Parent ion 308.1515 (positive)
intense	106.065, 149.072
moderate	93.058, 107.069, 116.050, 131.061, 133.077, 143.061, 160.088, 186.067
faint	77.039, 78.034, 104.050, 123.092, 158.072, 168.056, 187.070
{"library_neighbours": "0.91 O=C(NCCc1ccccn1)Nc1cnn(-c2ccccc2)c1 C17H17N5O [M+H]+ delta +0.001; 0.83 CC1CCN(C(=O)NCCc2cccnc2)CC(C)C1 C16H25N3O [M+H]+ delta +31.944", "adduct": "[M+H]+", "candidate_formulas": "C17H17N5O (+3.0 ppm), C11H19F2N5O3 (-4.5 ppm), C17H25NS2 (+4.5 ppm), C15H27Cl2NO (-8.9 ppm); 23 CHNOPSFCl formulas within 10 ppm", "formula": "C17H17N5O", "precursor_ion": "C17H18N5O+", "smiles": "O=C(NCCc1cccnc1)Nc1cnn(-c2ccccc2)c1", "name": "3-(1-phenyl-1H-pyrazol-4-yl)-1-[2-(pyridin-3-yl)ethyl]urea", "instrument": "Bruker timsTOF Pro 2", "collision_energy": "40 eV", "ccs": "182.8"}
